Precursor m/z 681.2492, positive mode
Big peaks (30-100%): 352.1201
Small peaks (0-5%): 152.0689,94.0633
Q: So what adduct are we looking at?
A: [2M+Na]+
Q: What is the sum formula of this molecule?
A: C15H23NO5S
Q: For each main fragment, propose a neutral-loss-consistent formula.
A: 352.1201 C15H23NNaO5S+
Q: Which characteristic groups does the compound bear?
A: amide, sulfone, methoxy, benzene ring
Q: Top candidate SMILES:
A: CCN(CC)C(=O)CS(=O)(=O)c1cc(OC)c(OC)cc1C
Q: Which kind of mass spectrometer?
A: Bruker timsTOF Pro 2
Q: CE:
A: 60 eV
Q: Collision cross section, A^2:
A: 259.7
